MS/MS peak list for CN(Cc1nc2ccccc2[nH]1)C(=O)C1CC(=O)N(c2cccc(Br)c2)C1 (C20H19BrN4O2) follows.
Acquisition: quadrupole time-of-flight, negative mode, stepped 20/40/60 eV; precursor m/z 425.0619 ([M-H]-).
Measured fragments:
78.9192	11	Br-
84.0454	3	C4H6NO-
112.0407	22	C5H6NO2-
117.0453	12	C7H5N2-
124.0392	4	C6H6NO2-
130.0541	22	C8H6N2-
158.0714	6	C9H8N3-
160.0887	100	C9H10N3-
169.9603	9	C6H5BrN-
239.0697	6	C13H9N3O2-
254.0928	12	C14H12N3O2-
425.0619	93	C20H18BrN4O2-
CCS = 190.5
